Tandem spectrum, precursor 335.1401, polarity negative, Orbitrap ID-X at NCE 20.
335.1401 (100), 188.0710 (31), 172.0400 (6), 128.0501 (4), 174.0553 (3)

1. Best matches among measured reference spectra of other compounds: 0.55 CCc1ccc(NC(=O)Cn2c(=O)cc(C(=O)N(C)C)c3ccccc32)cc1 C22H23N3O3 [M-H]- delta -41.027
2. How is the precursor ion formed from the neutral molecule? [M-H]-
3. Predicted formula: C20H20N2O3
4. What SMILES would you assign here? COC(=O)c1cn(CC(=O)Nc2cccc(C)c2C)c2ccccc12
